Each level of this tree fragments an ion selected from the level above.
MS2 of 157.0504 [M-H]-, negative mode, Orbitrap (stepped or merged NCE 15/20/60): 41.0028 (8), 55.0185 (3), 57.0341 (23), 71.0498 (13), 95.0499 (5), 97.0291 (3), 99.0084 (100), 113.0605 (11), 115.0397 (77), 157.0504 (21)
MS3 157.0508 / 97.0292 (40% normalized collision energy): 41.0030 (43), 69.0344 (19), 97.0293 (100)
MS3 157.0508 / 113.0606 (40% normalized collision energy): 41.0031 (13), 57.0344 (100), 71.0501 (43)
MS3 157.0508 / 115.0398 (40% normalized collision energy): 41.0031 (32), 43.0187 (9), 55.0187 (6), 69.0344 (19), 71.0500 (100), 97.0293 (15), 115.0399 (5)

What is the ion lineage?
C7H9O4-, minus C2H4O2 gives C5H5O2-
C7H9O4-, minus CO2 gives C6H9O2-
C7H9O4-, minus C2H2O gives C5H7O3-
Determine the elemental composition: C7H10O4
Compound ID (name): 4,6-DIOXOHEPTANOIC ACID
Best-matching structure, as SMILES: CC(=O)CC(=O)CCC(=O)O
